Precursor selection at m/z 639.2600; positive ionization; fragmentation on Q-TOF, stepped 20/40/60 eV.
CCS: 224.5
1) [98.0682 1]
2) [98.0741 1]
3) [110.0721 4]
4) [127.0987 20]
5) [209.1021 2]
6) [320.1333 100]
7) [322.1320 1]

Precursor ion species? [2M+H]+. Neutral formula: C12H16F3N5O2. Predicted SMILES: CCn1cnnc1CNC(=O)C1CC(=O)N(CC(F)(F)F)C1.
